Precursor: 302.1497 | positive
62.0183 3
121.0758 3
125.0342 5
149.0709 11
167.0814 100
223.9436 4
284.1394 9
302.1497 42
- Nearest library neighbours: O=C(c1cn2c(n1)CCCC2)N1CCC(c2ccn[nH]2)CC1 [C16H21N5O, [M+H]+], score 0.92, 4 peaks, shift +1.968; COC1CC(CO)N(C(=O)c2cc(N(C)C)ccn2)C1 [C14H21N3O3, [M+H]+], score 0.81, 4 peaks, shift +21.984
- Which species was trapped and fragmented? [M+H]+
- Enter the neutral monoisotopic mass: 301.1426
- Candidate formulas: C16H19N3O3 (-0.7 ppm), C13H23ClF3NO (+1.3 ppm), C12H23F3NO2P (+1.9 ppm); 15 CHNOPSFCl formulas within 5 ppm
- Molecular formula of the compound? C16H19N3O3
- Report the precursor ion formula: C16H20N3O3+
- Formula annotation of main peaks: 284.1394 C16H18N3O2+, 149.0709 C8H9N2O+, 121.0758 C7H9N2+
- What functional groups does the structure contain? amide, methoxy, benzene ring, imidazole
- Write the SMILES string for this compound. c1(NC(=O)c2cn3c(n2)CCCC3)ccc(OC)cc1OC
- Exam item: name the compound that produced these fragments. N-(2,4-DIMETHOXYPHENYL)-5H,6H,7H,8H-IMIDAZO[1,2-A]PYRIDINE-2-CARBOXAMIDE
- Instrument: Orbitrap ID-X
- Energy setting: stepped or merged NCE 20/30/60
